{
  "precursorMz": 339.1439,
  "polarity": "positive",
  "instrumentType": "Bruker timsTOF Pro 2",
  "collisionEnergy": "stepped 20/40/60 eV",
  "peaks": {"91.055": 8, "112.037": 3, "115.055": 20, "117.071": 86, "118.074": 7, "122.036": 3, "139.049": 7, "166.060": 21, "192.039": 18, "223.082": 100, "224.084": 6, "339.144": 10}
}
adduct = [M+H]+
precursor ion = C16H18F3N4O+
diagnostic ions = 91.055 = benzyl/tropylium
formula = C16H17F3N4O
smiles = CN(C(=O)Nc1cnn(CC(F)(F)F)c1)C1CCc2ccccc21
